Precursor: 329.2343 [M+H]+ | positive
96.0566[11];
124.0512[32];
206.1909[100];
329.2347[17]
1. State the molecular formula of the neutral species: C19H28N4O
2. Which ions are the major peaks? 206.1909 C14H24N+, 124.0512 C5H6N3O+, 96.0566 C4H6N3+
3. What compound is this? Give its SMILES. O=C(CCc1nnc[nH]1)N1CCC2(CC1)C1CC3CC(C1)CC2C3
4. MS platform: Bruker timsTOF Pro 2
5. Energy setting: 40 eV
6. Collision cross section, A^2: 186.1
